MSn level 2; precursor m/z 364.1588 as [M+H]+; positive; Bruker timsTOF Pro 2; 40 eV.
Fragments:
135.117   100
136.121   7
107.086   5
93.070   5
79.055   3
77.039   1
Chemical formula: C19H25NO4S. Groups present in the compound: amide, benzene ring. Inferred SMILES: CS(=O)(=O)c1ccc(OCC(=O)NC23CC4CC(CC(C4)C2)C3)cc1.
